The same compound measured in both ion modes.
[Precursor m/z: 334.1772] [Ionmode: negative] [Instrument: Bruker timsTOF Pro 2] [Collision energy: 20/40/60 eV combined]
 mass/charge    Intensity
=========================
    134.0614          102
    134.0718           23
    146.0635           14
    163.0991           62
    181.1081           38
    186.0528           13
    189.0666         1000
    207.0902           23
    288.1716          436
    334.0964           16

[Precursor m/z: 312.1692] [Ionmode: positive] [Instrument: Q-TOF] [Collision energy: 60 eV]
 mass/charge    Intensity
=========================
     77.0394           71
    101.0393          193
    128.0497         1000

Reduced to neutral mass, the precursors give 289.1790 from 334.1772 as [M+HCOO]-; 289.1800 from 312.1692 as [M+Na]+.
formula	C16H23N3O2
fragments	from the [M+Na]+ precursor, 128.0497 C9H6N+, 101.0393 C8H5+, 77.0394 C6H5+
smiles	CC1CCN(C(=O)NCCc2cccc(C(N)=O)c2)CC1
